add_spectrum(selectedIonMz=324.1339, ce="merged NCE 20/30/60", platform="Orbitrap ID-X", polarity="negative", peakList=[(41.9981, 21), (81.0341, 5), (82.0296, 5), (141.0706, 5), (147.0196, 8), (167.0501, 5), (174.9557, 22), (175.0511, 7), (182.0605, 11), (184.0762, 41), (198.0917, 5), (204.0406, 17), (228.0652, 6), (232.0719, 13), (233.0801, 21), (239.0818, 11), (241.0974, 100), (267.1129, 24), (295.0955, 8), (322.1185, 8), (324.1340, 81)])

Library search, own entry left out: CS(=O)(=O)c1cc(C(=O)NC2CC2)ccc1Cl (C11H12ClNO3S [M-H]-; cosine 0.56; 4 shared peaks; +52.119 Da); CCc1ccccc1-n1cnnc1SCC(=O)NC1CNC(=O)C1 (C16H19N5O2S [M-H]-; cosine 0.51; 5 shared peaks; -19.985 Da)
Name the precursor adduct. [M-H]-
Write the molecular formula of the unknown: C18H19N3O3
What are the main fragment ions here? 267.1129 C16H15N2O2-, 241.0974 C14H13N2O2-, 184.0762 C12H10NO-
What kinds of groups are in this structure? amide; benzene ring; pyridine
Putative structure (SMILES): CNC(=O)c1cc(C(=O)NC2CC2)cn(Cc2ccccc2)c1=O
